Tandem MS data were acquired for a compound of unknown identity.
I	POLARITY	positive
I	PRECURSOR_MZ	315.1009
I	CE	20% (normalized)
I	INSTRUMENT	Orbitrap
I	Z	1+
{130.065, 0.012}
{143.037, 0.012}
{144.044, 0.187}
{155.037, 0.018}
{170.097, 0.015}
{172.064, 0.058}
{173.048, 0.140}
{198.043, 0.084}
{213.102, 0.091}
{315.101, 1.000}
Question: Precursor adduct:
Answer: [M+H]+
Question: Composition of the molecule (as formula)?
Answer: C16H15ClN4O
Question: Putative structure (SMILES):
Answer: O=C(c1cc2ccccc2[nH]1)N1CC(Cn2cc(Cl)cn2)C1
